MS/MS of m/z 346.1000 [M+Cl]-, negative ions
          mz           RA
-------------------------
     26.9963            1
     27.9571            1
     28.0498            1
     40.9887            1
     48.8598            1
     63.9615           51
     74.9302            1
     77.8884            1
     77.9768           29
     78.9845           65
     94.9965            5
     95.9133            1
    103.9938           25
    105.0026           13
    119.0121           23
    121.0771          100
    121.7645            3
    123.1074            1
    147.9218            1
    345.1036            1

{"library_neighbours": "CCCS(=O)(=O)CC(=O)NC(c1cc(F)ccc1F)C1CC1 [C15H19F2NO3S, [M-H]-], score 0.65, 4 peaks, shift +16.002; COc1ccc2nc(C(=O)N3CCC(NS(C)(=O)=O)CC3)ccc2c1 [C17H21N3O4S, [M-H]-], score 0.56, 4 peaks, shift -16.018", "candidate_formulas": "C14H21N3O3S (+0.8 ppm), C11H22FN3O4S (-2.9 ppm), C16H19F2NO3 (-8.7 ppm); 34 CHNOPSFCl formulas within 10 ppm", "formula": "C14H21N3O3S", "fragments": "121.0771 C7H9N2-, 78.9845 CH3O2S-, 63.9615 O2S-", "rdbe": "6", "smiles": "Cc1ccc(NC(=O)CC2CS(=O)(=O)CCN2C)c(C)n1", "instrument": "Bruker timsTOF Pro 2", "collision_energy": "60 eV", "ccs": "183.8"}
